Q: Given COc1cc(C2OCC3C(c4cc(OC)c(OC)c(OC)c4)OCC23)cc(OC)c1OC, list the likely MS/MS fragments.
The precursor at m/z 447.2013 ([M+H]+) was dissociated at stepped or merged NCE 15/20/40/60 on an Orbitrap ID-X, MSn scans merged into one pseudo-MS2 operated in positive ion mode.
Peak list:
above 30% of base peak:
219.102 204.078 189.054 81.033 249.113 181.086 188.083 157.028
5-30%:
231.102 145.065 358.142 115.054
